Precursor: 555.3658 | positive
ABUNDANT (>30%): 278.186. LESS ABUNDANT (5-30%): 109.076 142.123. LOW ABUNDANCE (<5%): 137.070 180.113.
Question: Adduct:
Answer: [2M+H]+
Question: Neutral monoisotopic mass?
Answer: 277.1790
Question: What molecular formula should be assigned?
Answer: C15H23N3O2
Question: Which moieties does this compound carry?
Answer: amide; morpholine; pyrazole
Question: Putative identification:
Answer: 1-(3-cyclobutylmorpholin-4-yl)-2-(3,5-dimethyl-1H-pyrazol-4-yl)ethan-1-one
Question: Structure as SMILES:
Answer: Cc1n[nH]c(C)c1CC(=O)N1CCOCC1C1CCC1
Question: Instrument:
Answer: Bruker timsTOF Pro 2
Question: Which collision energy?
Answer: stepped 20/40/60 eV
Question: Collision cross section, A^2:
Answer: 245.9
